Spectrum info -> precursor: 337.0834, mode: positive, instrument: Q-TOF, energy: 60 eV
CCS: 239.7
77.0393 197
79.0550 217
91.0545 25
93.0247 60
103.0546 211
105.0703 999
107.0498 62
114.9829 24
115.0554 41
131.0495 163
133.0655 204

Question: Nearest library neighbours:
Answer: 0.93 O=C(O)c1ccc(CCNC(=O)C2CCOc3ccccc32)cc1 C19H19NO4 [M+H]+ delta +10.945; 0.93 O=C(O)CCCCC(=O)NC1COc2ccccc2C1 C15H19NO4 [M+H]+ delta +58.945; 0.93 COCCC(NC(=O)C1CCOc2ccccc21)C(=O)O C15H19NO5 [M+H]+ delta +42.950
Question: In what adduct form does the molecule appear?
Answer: [M+H]+
Question: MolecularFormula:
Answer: C13H15F3N2O3S
Question: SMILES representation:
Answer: O=C(NCCS(=O)C(F)(F)F)NC1COc2ccccc2C1
